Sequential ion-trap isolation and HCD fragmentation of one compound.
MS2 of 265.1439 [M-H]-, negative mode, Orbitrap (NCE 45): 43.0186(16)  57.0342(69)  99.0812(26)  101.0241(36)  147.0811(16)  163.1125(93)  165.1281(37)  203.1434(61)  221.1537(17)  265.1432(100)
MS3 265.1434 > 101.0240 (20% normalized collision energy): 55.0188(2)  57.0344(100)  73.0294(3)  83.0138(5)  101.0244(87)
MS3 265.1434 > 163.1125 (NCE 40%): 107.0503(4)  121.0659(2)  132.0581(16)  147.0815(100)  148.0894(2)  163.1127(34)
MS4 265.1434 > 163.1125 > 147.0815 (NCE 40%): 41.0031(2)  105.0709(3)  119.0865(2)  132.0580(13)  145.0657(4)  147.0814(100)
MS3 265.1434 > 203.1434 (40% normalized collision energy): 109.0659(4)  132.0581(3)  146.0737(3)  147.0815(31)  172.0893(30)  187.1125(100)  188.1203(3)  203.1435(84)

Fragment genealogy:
C15H21O4- -(C11H16O)-> C4H5O3-
C15H21O4- -(C4H6O3)-> C11H15O- -(CH4)-> C10H11O-
C15H21O4- -(CH2O3)-> C14H19O-
formula: C15H22O4
smiles: CC1C(=O)CC2C3C(O)CC(C(=O)O)C12CC3(C)C
